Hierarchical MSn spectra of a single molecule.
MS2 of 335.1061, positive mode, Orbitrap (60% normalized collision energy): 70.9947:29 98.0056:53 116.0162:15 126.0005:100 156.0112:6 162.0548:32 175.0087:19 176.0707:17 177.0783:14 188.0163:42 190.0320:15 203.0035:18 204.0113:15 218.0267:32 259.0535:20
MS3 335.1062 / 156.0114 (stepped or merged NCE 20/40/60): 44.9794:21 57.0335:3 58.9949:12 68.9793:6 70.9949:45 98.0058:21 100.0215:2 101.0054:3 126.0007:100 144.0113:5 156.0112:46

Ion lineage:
C16H19N2O4S+, minus C10H13NO2 gives C6H6NO2S+
1. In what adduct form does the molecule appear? [M+H]+
2. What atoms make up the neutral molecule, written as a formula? C16H18N2O4S
3. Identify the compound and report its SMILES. COCc1ncsc1C(=O)N1CC(C)Oc2ccc(OC)cc21
4. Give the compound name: 6-methoxy-4-[4-(methoxymethyl)-1,3-thiazole-5-carbonyl]-2-methyl-3,4-dihydro-2H-1,4-benzoxazine
